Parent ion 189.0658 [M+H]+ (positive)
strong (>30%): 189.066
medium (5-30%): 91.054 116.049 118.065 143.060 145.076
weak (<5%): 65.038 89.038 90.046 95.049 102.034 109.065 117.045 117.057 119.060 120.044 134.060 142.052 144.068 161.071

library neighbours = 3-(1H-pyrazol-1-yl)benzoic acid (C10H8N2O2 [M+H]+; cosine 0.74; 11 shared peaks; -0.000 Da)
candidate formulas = C10H8N2O2 (-0.3 ppm), C7H12ClF3 (+3.0 ppm), C5H9ClN6 (+4.3 ppm)
formula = C10H8N2O2
fragments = 161.071 C9H9N2O+, 145.076 C9H9N2+, 144.068 C9H8N2+, 143.060 C9H7N2+, 142.052 C9H6N2+
smiles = C(=O)(O)c1cc2nccnc2cc1C
instrument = Orbitrap ID-X
collision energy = stepped or merged NCE 20/60
